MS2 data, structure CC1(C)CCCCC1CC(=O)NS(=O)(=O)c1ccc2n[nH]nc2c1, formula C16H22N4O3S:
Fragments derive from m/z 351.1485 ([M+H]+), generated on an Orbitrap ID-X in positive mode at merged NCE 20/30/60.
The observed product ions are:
- DOMINANT, over 30%: 199.028 [C6H7N4O2S+]
- INTERMEDIATE, 5 to 30%: 69.070 [C5H9+], 119.048 [C6H5N3+], 153.127 [C10H17O+], 228.113, 351.147 [C16H23N4O3S+]
- MINOR, up to 5%: 80.049 [C5H6N+], 111.117 [C8H15+], 118.040 [C6H4N3+], 136.050
